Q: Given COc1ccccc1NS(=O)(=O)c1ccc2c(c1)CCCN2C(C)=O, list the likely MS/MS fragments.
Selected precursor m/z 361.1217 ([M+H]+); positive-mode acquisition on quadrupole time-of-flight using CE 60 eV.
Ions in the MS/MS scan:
MEDIUM (5 to 30%):
175.099,174.092,131.074,130.065,123.069,118.066,117.058,105.071,104.050,103.055,91.054,77.039
LARGE (over 30%):
148.076,132.082,108.045,80.050
CCS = 188.4
